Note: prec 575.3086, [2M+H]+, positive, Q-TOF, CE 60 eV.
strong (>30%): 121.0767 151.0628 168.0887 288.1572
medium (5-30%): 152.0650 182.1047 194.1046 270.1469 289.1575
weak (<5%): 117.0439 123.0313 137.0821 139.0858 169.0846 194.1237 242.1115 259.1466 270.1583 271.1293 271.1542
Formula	C13H17N7O
Fragments	288.1572 C13H18N7O+, 168.0887 C6H10N5O+, 151.0628 C6H7N4O+
Rdbe	9
Name	5-{4H,5H,6H,7H-[1,2,4]triazolo[1,5-a]pyrimidine-2-carbonyl}-2H,4H,5H,6H,7H,8H-pyrazolo[4,3-c]azepine
Smiles	O=C(c1nc2n(n1)CCCN2)N1CCCc2n[nH]cc2C1
